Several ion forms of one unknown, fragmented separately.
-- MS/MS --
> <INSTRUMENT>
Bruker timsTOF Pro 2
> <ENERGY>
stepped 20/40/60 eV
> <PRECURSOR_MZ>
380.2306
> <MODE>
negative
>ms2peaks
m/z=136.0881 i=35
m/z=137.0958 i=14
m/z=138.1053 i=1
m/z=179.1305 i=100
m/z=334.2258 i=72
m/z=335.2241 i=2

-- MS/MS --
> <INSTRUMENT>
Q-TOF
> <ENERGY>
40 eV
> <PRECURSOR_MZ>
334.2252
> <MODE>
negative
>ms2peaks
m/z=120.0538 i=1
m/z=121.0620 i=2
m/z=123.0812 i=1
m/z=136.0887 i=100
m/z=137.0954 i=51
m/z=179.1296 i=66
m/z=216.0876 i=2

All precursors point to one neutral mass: 335.2324 from 380.2306 as [M+HCOO]-, 335.2325 from 334.2252 as [M-H]-.
formula	C17H29N5O2
fragments	from the [M-H]- precursor, 179.1296 C9H15N4-, 136.0887 C7H10N3-
smiles	CC1CC(CNC(=O)N2CCn3c(C(C)C)nnc3C2C)CCO1
